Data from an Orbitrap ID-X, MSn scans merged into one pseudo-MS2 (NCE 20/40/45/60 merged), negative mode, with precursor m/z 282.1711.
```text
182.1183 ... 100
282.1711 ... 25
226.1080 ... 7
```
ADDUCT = [M-H]-
NEUTRAL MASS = 283.1784
CANDIDATE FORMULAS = C15H25NO4 (+0.1 ppm), C10H26ClN5O2 (+3.1 ppm), C9H26N5O3P (+3.7 ppm), C16H26FNS (+4.9 ppm); 8 CHNOPSFCl formulas within 5 ppm
FORMULA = C15H25NO4
SMILES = CC(C)(C)OC(=O)N1CCC2(CCC(C(=O)O)CC2)C1
